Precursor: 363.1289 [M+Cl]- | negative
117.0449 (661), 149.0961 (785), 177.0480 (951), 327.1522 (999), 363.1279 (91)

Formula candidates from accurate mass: C17H26FO3P (-2.6 ppm), C9H22F2N8OS (-3.2 ppm), C19H24N2OS (-4.4 ppm); 22 CHNOPSFCl formulas within 5 ppm
Which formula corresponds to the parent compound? C19H24N2OS
Fragment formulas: 327.1522 C19H23N2OS-, 149.0961 C10H13O-
Which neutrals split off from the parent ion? ClH (hydrogen chloride) to 327.1522
Structure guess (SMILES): CC(C)(C)c1ccc(OCCNC(=S)Nc2ccccc2)cc1
MS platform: Orbitrap ID-X
Which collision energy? 15% (normalized)
